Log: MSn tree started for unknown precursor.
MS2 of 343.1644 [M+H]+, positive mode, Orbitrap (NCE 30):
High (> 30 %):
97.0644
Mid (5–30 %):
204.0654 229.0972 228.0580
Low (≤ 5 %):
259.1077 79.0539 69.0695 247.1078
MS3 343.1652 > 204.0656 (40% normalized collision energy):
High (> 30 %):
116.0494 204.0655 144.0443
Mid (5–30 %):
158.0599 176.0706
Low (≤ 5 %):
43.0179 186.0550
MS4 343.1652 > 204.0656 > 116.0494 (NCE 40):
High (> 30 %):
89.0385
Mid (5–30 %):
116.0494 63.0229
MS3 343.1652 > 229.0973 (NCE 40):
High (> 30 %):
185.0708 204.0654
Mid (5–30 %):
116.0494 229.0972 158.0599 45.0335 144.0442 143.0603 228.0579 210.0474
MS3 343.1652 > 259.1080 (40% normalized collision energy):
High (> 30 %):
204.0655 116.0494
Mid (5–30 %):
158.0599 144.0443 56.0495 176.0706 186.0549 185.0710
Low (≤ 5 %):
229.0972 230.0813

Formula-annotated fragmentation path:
C19H23N2O4+ -(C8H13NO)-> C11H10NO3+ -(C3H4O3)-> C8H6N+
C19H23N2O4+ -(C6H10O2)-> C13H13N2O2+
C19H23N2O4+ -(C5H8O)-> C14H15N2O3+
Q: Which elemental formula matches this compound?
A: C19H22N2O4
Q: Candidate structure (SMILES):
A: Cc1oc(-c2ccccc2)nc1C(=O)N1CCOC2(CCCOC2)C1
Q: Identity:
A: 4-(5-methyl-2-phenyl-1,3-oxazole-4-carbonyl)-1,8-dioxa-4-azaspiro[5.5]undecane
